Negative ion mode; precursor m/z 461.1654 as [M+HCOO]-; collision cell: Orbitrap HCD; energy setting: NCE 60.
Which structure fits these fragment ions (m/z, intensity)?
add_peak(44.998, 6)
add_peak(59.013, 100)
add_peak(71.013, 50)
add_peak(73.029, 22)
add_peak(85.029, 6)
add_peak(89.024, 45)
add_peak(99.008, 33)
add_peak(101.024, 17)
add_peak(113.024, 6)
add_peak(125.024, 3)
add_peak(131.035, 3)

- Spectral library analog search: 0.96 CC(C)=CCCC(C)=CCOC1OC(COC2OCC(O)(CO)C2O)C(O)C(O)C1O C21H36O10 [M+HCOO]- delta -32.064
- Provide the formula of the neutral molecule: C19H28O10
- Assigned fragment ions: 99.008 C4H3O3-; 89.024 C3H5O3-; 73.029 C3H5O2-; 71.013 C3H3O2-; 59.013 C2H3O2-
- What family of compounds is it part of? Organic oxygen compounds > Organooxygen compounds > Carbohydrates and carbohydrate conjugates
- How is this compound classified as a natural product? Shikimates and Phenylpropanoids / Phenylethanoids (C6-C2)
- Structure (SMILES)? OCC1(O)COC(OCC2OC(OCCc3ccccc3)C(O)C(O)C2O)C1O
- Identify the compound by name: Icariside D1
- Occurrence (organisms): Atractylodes lancea, Atractylodes japonica, Helichrysum arenarium
